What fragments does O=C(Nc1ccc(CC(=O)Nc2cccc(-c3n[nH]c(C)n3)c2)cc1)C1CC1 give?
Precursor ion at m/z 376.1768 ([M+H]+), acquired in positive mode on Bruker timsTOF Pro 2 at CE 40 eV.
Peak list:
> 358.1674 | 5 <C21H20N5O+>
> 308.1517 | 100 <C17H18N5O+>
> 290.1409 | 2 <C17H16N5+>
> 243.1247 | 3
> 175.0987 | 95 <C9H11N4+>
> 174.0918 | 3 <C11H12NO+>
> 106.0656 | 63 <C7H8N+>
